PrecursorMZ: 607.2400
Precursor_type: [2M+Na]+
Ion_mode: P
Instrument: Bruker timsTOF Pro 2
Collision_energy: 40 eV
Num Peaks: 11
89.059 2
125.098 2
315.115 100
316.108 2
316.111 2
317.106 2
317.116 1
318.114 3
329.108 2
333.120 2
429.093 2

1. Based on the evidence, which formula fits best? C15H20N2O2S
2. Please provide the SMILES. C#Cc1cccc(N(C)S(=O)(=O)N2CCCC(C)C2)c1
